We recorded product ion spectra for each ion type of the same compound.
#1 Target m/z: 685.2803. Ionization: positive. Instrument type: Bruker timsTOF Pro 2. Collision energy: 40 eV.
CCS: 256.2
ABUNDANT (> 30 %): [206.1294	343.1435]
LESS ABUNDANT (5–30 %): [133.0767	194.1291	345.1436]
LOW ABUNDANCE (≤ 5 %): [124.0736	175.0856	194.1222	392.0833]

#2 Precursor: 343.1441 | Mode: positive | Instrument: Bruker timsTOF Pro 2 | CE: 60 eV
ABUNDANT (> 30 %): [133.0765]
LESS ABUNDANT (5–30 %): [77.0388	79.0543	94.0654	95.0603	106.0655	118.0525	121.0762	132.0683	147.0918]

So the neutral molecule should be 342.1365 from 685.2803 as [2M+H]+, 342.1368 from 343.1441 as [M+H]+.
{"formula": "C14H22N4O4S", "fragments": "from the [M+H]+ precursor, 147.0918 C9H11N2+; 133.0765 C8H9N2+; 121.0762 C7H9N2+; 118.0525 C7H6N2+; 106.0655 C7H8N+", "smiles": "CN1C(=O)CCC(CNS(=O)(=O)C2COC2)C1c1cnn(C)c1"}
